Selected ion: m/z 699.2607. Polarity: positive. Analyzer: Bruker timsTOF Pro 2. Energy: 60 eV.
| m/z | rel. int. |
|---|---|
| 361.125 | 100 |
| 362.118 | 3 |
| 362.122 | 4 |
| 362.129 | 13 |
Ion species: [2M+Na]+
How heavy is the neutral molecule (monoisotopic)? 338.1354
Which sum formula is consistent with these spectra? C16H17F3N4O
Key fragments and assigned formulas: 361.125 C16H17F3N4NaO+
Proposed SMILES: Cn1cc(CN2CCNC(=O)C2c2ccccc2C(F)(F)F)cn1
